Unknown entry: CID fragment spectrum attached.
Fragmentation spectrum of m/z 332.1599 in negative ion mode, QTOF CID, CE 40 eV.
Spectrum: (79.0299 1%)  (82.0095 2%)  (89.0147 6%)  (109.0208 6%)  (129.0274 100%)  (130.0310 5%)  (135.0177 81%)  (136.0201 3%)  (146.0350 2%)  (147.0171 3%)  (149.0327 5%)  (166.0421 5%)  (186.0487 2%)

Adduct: [M-H]-
Fragments: 166.0421 C7H5FN3O-, 149.0327 C5H4F3N2-, 135.0177 C4H2F3N2-, 129.0274 C5H3F2N2-, 109.0208 C5H2FN2-, 89.0147 C5HN2-
Formula: C15H22F3N3O2
Rdbe: 5
Groups: amide; alcohol; pyrazole; trifluoromethyl
Smiles: n1(CC(=O)NCC(C)(O)C2CCCCC2)ccc(C(F)(F)F)n1
Name: N-(2-cyclohexyl-2-hydroxypropyl)-2-[3-(trifluoromethyl)-1H-pyrazol-1-yl]acetamide
